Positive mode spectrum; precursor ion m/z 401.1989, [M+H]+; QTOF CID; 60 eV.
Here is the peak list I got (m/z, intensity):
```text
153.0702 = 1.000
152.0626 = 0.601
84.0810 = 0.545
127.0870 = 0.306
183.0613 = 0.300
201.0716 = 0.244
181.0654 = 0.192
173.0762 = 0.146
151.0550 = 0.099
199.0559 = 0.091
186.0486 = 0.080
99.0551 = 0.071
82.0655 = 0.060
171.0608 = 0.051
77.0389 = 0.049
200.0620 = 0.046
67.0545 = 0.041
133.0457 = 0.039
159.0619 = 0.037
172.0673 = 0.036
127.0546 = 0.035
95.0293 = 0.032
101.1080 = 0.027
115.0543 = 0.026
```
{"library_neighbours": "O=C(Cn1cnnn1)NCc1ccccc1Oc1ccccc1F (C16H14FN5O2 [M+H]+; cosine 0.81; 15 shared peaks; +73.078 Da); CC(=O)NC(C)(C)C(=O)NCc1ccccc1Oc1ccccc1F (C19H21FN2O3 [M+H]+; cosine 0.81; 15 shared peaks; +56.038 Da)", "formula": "C21H25FN4O3", "precursor_ion": "C21H26FN4O3+", "fragments": "201.0716 C13H10FO+; 183.0613 C13H8F+; 153.0702 C12H9+; 127.0870 C6H11N2O+; 84.0810 C5H10N+", "rdbe": "11", "smiles": "CNC(=O)NC1CCN(C(=O)NCc2ccccc2Oc2cccc(F)c2)CC1", "name": "N-{[2-(3-fluorophenoxy)phenyl]methyl}-4-[(methylcarbamoyl)amino]piperidine-1-carboxamide"}
